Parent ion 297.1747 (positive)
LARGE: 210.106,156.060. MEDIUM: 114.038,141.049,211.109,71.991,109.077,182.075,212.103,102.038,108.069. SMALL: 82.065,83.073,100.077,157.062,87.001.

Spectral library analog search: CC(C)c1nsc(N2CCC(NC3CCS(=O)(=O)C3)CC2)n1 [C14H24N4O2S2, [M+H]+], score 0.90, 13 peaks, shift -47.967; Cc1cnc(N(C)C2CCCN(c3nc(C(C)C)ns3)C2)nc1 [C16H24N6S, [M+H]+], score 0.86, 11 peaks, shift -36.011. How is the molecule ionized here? [M+H]+. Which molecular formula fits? C14H24N4OS. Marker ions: 100.077 = methylene-morpholinium. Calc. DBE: 5. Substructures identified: tertiary amine; morpholine; pyrrolidine. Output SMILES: CC(C)c1nsc(N2CCCC2CN2CCOCC2)n1. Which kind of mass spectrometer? Bruker timsTOF Pro 2. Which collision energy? 40 eV. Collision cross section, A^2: 167.5.
